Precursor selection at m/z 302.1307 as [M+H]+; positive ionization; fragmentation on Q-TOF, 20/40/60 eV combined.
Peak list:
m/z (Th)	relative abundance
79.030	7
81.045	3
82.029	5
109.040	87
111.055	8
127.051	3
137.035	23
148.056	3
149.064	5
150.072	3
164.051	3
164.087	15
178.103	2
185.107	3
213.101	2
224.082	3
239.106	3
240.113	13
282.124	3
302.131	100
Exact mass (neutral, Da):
301.1227
Composition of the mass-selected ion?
C16H17FN3O2+
Assign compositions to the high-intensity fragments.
240.113 C14H14N3O+, 164.087 C10H11FN+, 150.072 C9H9FN+, 149.064 C9H8FN+, 137.035 C6H5N2O2+, 111.055 C5H7N2O+, 109.040 C5H5N2O+
Q: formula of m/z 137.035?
C6H5N2O2+
Name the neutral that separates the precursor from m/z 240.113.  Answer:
C2H3FO
Give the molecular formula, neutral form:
C16H16FN3O2
In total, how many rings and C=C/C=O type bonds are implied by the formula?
10
Functional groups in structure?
amide, methoxy, benzene ring, aryl fluoride
Inferred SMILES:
c1(F)ccc(C)c2c1N(C(=O)c1cncc(OC)n1)CCC2
